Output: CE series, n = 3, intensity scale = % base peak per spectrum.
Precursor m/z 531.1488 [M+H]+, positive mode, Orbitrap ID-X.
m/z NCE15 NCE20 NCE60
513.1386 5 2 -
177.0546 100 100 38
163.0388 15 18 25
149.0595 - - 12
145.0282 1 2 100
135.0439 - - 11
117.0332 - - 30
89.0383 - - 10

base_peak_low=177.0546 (C10H9O3+); base_peak_high=145.0282 (C9H5O2+)
FRAGMENTS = 177.0546 C10H9O3+, 163.0388 C9H7O3+, 149.0595 C9H9O2+, 145.0282 C9H5O2+, 135.0439 C8H7O2+, 117.0332 C8H5O+, 89.0383 C7H5+
FORMULA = C26H26O12
CLASS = Organic oxygen compounds > Organooxygen compounds
SMILES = COc1cc(C=CC(=O)OC2CC(O)(C(=O)O)CC(O)C2OC(=O)C=Cc2ccc(O)c(O)c2)ccc1O
NAME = 4-Caffeoyl-5-feruloylquinic acid
MAIN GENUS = Coffea
